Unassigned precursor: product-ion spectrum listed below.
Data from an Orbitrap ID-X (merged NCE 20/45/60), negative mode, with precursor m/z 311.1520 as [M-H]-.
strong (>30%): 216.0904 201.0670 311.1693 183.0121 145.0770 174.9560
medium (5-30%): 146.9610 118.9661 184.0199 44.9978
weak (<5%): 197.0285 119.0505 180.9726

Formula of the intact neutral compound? C17H20N4O2. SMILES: CC(=O)Nc1c(OCc2cncn2C)n(C)c2c(C)cccc12.
